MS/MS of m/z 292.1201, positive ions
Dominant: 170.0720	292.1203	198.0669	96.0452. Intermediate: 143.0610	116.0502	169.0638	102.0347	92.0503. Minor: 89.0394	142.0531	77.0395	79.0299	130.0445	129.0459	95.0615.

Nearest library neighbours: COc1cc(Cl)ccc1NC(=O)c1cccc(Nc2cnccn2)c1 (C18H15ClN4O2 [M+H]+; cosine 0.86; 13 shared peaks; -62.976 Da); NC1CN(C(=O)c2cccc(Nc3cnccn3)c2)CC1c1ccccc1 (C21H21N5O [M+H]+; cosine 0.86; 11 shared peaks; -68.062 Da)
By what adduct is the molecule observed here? [M+H]+
Neutral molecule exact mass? 291.1120
Molecular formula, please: C16H13N5O
Can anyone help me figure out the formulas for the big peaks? 198.0669 C11H8N3O+; 170.0720 C10H8N3+; 102.0347 C7H4N+; 92.0503 C6H6N+; 89.0394 C7H5+; 77.0395 C6H5+
Present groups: amide; aniline nitrogen; benzene ring; pyridine
Inferred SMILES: O=C(Nc1ccncc1)c1cccc(Nc2cnccn2)c1
Which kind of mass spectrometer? Bruker timsTOF Pro 2
CE: 20/40/60 eV combined
CCS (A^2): 176.6
